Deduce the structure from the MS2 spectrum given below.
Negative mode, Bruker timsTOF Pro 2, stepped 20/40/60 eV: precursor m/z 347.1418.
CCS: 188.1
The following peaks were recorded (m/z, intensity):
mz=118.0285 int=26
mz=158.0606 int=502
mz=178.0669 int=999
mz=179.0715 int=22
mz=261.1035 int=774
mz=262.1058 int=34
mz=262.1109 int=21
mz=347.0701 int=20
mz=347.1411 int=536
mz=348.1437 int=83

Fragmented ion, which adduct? [M-H]-
What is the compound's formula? C18H21FN2O4
What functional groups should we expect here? carboxylic acid; amide; lactam; benzene ring; aryl fluoride
Tentative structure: C(=O)(O)C(C)CN(C(=O)c1cc(N2CCCC2=O)ccc1F)C1CC1
